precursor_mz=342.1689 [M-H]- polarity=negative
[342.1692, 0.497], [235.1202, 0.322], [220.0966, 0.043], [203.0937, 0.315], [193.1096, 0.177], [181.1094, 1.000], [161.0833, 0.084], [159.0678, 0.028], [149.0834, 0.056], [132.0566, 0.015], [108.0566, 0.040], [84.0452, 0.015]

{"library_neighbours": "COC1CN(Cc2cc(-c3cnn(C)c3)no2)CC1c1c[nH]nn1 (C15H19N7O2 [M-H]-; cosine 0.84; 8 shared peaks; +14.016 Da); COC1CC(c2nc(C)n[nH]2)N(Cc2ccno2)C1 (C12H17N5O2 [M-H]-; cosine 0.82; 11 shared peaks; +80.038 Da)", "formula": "C16H21N7O2", "precursor_ion": "C16H20N7O2-", "fragments": "235.1202 C11H15N4O2-; 203.0937 C10H11N4O-; 193.1096 C9H13N4O-; 181.1094 C8H13N4O-; 161.0833 C8H9N4-; 149.0834 C7H9N4-; 108.0566 C5H6N3-", "smiles": "COC1CC(c2nc(C)n[nH]2)N(Cc2cc(-c3cnn(C)c3)no2)C1", "instrument": "Bruker timsTOF Pro 2", "collision_energy": "20 eV", "ccs": "184.1"}
